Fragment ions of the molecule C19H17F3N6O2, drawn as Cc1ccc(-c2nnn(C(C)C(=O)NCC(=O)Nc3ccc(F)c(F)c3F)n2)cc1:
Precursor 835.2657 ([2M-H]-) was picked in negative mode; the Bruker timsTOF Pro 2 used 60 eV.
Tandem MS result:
ABUNDANT (over 30%) | 159.068 / 132.083 / 131.061
LESS ABUNDANT (5 to 30%) | 167.018
CCS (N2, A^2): 268.9
